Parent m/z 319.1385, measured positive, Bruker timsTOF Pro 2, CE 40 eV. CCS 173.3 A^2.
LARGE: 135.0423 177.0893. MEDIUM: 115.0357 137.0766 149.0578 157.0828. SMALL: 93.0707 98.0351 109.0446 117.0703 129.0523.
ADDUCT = [M+H]+
NEUTRAL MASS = 318.1304
PRECURSOR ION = C13H18F3N4O2+
FORMULA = C13H17F3N4O2
SMILES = Nc1nnc(CNC(=O)C23CCC(C(F)(F)F)(CC2)CC3)o1
